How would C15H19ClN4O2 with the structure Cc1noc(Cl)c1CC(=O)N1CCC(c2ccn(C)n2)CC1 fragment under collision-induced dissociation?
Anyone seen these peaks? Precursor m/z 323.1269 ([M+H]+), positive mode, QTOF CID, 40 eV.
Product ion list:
moderate [5-30%]: 68.050; 75.995; 82.065; 84.081; 94.066; 108.082; 121.077; 123.092; 130.006; 135.092; 137.107; 190.134; 192.114. major [above 30% of base peak]: 95.061; 96.045; 109.076; 149.108; 164.119; 166.134.
Ion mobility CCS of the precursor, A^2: 164.2
